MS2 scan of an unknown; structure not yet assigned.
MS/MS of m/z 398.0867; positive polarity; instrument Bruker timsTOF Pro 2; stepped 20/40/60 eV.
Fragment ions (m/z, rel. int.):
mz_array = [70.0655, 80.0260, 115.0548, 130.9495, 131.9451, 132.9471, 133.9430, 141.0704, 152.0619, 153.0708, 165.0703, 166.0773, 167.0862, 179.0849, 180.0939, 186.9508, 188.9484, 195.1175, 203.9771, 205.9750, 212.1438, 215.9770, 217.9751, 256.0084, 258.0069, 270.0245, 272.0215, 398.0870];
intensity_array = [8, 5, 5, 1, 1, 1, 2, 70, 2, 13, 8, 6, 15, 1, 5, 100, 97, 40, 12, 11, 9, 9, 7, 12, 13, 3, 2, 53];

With [M+H]+ as the ion type, we get M = 398.0867 - 1.0073 = 397.0794.
Allowing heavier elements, C20H20BrN3O fits at +1.1 ppm (RDBE 12).
Explained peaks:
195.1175 C15H15+, loss of C5H6BrN3O
186.9508 C5H4BrN2O+, loss of C15H17N
167.0862 C13H11+, loss of C7H10BrN3O
153.0708 C12H9+, loss of C8H12BrN3O
141.0704 C11H9+, loss of C9H12BrN3O
Candidate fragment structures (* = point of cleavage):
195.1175 *CCCC(*)Cc1cccc2ccccc12
186.9508 *C(=O)c1[nH]nc(C)c1Br
167.0862 *CC(*)Cc1cccc2ccccc12
153.0708 *C(*)Cc1cccc2ccccc12
The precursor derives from 4-bromo-3-methyl-5-{2-[(naphthalen-1-yl)methyl]pyrrolidine-1-carbonyl}-1H-pyrazole (C20H20BrN3O), SMILES Cc1n[nH]c(C(=O)N2CCCC2Cc2cccc3ccccc23)c1Br.
